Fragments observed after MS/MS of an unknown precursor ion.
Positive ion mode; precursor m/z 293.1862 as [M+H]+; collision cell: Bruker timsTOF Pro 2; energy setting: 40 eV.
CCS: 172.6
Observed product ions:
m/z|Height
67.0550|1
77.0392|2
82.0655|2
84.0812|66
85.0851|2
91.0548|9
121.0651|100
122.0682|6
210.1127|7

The [M+H]+ assignment implies a neutral mass of 293.1862 - 1.0073 = 292.1789 Da.
formula_candidates=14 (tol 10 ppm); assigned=C16H24N2O3; error=+0.8 ppm; rdbe=6
Fragment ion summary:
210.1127 C11H16NO3+, loss of C5H9N
121.0651 C8H9O+, loss of C8H16N2O2
91.0548 C7H7+, loss of C9H18N2O3; benzyl/tropylium
84.0812 C5H10N+, loss of C11H15NO3; tetrahydropyridinium (piperidine type)
Substructures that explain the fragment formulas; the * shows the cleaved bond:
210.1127 *OCC(=O)N(C)Cc1cccc(OC)c1
121.0651 *Cc1cccc(OC)c1
91.0548 *Cc1cccc(*)c1
84.0812 *C1CCNCC1
Everything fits N-[(3-methoxyphenyl)methyl]-N-methyl-2-(piperidin-4-yloxy)acetamide, C16H24N2O3, SMILES c1ccc(OC)cc1CN(C)C(=O)COC1CCNCC1.
